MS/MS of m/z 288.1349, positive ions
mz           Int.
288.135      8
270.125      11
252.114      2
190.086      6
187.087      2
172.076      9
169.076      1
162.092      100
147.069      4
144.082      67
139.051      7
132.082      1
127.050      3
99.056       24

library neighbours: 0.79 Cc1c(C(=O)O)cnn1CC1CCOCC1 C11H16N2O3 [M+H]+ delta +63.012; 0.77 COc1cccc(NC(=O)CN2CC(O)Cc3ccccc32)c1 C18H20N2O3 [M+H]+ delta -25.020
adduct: [M+H]+
formula: C15H17N3O3
smiles: Cc1cc(NC(=O)CNc2cccc3c2CC(O)C3)no1
name: 2-[(2-hydroxy-2,3-dihydro-1H-inden-4-yl)amino]-N-(5-methyl-1,2-oxazol-3-yl)acetamide
instrument: Bruker timsTOF Pro 2
collision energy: 20 eV
ccs: 169.6
